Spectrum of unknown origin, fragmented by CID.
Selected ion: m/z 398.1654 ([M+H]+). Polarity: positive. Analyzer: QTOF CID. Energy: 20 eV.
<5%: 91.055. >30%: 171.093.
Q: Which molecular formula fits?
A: C20H23N5O2S
Q: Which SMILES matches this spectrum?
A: O=S(=O)(c1cccnc1)N1CCN(Cc2cnn(Cc3ccccc3)c2)CC1
Q: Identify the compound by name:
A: 1-[(1-benzyl-1H-pyrazol-4-yl)methyl]-4-(pyridine-3-sulfonyl)piperazine
